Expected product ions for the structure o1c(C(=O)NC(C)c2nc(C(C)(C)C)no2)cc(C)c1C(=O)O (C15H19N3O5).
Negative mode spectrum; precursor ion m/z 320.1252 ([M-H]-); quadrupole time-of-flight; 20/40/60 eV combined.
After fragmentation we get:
- INTENSE: 177.0674 [C9H9N2O2-] 276.1360 [C14H18N3O3-]
- MODERATE: 124.0409 [C6H6NO2-] 149.0725 [C8H9N2O-] 150.0566 [C8H8NO2-] 220.1089 246.1379
- FAINT: 79.0190 [C5H3O-] 80.0508 [C5H6N-] 122.0618 [C7H8NO-] 175.0525 219.0657
